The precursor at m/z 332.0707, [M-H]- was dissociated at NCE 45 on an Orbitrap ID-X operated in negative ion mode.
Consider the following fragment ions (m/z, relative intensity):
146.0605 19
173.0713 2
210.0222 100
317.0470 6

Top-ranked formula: C15H15N3O4S. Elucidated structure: COc1ccc(NS(=O)(=O)c2ccc3c(c2)CC(=O)N3C)cn1. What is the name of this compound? N-(6-methoxypyridin-3-yl)-1-methyl-2-oxo-2,3-dihydro-1H-indole-5-sulfonamide.
